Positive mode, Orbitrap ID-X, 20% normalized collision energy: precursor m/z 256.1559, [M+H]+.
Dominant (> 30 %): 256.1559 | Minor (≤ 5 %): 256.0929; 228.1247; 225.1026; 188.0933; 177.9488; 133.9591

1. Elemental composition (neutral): C14H17N5
2. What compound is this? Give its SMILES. Cc1nn(C)c2nc(NCC3CCC3)c(C#N)cc12
